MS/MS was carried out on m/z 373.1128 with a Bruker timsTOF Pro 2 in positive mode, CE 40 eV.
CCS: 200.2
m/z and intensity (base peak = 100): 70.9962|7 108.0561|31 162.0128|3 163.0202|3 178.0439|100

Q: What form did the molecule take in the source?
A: [M+H]+
Q: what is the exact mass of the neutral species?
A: 372.1045
Q: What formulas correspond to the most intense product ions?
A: 178.0439 C8H8N3S+
Q: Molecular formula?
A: C21H16N4OS
Q: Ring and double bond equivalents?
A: 16
Q: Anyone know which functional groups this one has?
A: nitrile; benzene ring; pyrazole; thiazole
Q: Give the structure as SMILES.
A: Cn1cc(-c2nc(COc3ccc(-c4ccc(C#N)cc4)cc3)cs2)cn1
Q: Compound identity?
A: 4'-{[2-(1-methyl-1H-pyrazol-4-yl)-1,3-thiazol-4-yl]methoxy}-[1,1'-biphenyl]-4-carbonitrile
